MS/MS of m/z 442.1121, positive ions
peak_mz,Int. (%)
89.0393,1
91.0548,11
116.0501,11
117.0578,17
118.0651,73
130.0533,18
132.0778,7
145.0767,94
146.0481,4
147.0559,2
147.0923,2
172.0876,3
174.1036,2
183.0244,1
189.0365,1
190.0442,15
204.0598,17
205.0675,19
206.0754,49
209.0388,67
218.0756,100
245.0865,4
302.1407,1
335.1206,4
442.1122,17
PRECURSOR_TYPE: [M+H]+
What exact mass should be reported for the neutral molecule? 441.1042
Formula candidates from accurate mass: C19H19N7O2S2 (+1.5 ppm), C15H20Cl2F3N7O (-2.3 ppm), C12H23ClF3N5O5S (-2.8 ppm), C20H18F3NO7 (+2.9 ppm), C14H27F3NO5PS2 (+6.3 ppm); 267 CHNOPSFCl formulas within 10 ppm
Which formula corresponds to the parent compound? C19H19N7O2S2
Loss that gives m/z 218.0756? C8H8N4O2S
Which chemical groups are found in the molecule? sulfone, thioether, benzene ring
SMILES: Cc1ccccc1-c1nnc(SCc2nnnn2-c2ccc(S(C)(=O)=O)cc2)n1C
Instrument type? Bruker timsTOF Pro 2
Which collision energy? 20/40/60 eV combined
CCS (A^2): 195.3
